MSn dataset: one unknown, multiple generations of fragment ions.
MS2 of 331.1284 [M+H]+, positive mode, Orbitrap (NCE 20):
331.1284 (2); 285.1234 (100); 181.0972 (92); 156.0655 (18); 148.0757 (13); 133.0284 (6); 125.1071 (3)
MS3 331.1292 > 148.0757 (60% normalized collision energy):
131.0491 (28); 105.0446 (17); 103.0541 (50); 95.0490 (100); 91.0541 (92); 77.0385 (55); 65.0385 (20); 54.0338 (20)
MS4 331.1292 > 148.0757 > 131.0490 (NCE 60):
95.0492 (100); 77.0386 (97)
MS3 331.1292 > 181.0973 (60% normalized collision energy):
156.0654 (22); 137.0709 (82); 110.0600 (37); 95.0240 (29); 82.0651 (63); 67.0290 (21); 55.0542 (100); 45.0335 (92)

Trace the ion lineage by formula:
C17H19N2O5+ -(C8H9NO4)-> C9H10NO+ -(H3N)-> C9H7O+
C17H19N2O5+ -(C8H6O3)-> C9H13N2O2+
Question: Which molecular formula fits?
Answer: C17H18N2O5
Question: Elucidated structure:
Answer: CCCc1nc(C(=O)N2CCOc3ccccc3C2C(=O)O)co1
